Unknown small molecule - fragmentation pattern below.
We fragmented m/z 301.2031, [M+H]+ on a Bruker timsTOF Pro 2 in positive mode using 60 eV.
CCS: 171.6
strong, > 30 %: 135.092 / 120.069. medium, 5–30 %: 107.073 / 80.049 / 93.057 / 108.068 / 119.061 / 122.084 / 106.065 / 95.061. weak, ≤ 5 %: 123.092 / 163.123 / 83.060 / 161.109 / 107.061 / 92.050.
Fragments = 135.092 C8H11N2+; 120.069 C7H8N2+; 107.073 C7H9N+; 93.057 C6H7N+; 80.049 C5H6N+
Formula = C17H24N4O
Groups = aniline nitrogen, pyridine, pyrazole
Smiles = CCc1cc(NCC2CCCOC2c2ccnn2C)ccn1
